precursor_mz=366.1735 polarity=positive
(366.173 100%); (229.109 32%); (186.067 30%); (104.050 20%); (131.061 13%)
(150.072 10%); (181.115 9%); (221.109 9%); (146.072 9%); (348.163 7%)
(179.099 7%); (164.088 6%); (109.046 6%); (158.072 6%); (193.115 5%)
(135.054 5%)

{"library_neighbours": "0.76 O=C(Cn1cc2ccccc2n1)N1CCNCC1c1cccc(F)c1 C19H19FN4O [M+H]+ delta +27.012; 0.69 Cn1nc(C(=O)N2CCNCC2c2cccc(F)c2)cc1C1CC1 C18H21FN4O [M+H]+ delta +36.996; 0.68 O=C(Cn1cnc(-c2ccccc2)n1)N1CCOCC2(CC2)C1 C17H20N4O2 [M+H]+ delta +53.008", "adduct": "[M+H]+", "formula": "C20H20FN5O", "neutral_losses": "H2O (water) to 348.163", "smiles": "O=C(Cn1cnc(-c2ccccc2)n1)N1CCNCC1c1cccc(F)c1", "instrument": "Bruker timsTOF Pro 2", "collision_energy": "20/40/60 eV combined", "ccs": "192.0"}
